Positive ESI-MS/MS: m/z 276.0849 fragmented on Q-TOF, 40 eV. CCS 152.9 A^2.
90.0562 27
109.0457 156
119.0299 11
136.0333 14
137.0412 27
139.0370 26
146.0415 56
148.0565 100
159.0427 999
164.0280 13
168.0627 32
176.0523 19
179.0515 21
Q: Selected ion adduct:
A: [M+H]+
Q: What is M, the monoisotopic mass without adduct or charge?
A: 275.0769
Q: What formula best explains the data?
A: C12H12F3NO3
Q: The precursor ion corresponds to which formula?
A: C12H13F3NO3+
Q: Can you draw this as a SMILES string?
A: COC(=O)CNC(=O)Cc1ccccc1C(F)(F)F
